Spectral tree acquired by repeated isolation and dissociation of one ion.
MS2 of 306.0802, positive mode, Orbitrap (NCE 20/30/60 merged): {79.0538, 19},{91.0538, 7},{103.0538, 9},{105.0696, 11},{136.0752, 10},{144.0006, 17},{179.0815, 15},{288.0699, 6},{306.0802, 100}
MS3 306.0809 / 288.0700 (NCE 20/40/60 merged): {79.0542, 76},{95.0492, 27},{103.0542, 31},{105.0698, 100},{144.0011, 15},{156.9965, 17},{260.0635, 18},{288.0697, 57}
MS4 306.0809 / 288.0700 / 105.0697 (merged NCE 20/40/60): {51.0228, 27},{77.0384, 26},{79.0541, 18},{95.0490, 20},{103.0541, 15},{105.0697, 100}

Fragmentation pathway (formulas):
C15H14ClFN3O+, minus H2O gives C15H12ClFN3+
1. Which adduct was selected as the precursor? [M+H]+
2. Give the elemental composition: C15H13ClFN3O
3. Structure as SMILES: O=C(Nc1ccc(Cl)c(F)c1)c1cc2c(nn1)CCCC2
